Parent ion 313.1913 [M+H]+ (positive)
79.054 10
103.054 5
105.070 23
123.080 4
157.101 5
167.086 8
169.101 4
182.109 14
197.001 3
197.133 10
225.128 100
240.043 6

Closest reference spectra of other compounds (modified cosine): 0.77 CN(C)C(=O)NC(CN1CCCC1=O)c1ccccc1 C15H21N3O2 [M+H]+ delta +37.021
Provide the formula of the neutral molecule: C19H24N2O2
Major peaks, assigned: 225.128 C16H17O+; 197.133 C15H17+; 182.109 C14H14+; 105.070 C8H9+; 79.054 C6H7+
Annotated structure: Cc1cc(C)cc(Oc2ccc(CNC(=O)C(C)N)cc2C)c1
MS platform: Orbitrap ID-X
Energy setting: merged NCE 20/30/60
